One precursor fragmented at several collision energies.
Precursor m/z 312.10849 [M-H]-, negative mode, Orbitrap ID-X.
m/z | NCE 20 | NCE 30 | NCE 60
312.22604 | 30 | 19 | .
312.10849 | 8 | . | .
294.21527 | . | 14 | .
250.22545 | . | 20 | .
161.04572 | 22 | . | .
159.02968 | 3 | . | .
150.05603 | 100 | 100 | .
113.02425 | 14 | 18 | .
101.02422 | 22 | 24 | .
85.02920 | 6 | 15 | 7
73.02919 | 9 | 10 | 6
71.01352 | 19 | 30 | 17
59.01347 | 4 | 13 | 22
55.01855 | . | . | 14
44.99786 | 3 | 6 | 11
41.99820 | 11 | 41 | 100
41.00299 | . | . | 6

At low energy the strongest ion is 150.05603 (C8H8NO2-), but at high energy 41.99820 (CNO-) outgrows it.
Elemental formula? C14H19NO7. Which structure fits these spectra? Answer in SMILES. C(O)C1OC(OC(C(N)=O)c2ccccc2)C(O)C(O)C1O. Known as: (2R)-2-phenyl-2-[(2S,3R,4S,5S,6R)-3,4,5-trihydroxy-6-(hydroxymethyl)oxan-2-yl]oxyacetamide.
